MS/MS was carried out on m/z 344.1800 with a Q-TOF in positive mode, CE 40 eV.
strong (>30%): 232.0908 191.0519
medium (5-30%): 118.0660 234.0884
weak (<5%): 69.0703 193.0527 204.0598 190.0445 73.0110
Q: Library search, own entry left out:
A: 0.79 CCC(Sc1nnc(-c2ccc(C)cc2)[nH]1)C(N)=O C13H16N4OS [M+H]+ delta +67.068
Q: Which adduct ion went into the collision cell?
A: [M+H]+
Q: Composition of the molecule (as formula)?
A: C19H25N3OS
Q: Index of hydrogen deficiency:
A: 9
Q: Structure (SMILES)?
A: C=CCn1c(SC2CC(C)OC(C)C2)nnc1-c1cccc(C)c1
Q: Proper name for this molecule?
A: 3-[(2,6-dimethyloxan-4-yl)sulfanyl]-5-(3-methylphenyl)-4-(prop-2-en-1-yl)-4H-1,2,4-triazole
